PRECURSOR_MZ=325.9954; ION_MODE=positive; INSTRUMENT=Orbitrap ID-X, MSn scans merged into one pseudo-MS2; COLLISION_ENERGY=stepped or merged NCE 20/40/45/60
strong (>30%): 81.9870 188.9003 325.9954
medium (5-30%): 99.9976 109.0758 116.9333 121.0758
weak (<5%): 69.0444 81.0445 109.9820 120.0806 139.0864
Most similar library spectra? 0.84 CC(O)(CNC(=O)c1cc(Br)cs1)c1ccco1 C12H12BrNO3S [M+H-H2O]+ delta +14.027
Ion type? [M+H]+
Formula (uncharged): C12H12BrN3OS
Enter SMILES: C1C(Cn2ccnc2)CN1C(=O)c1cc(Br)cs1
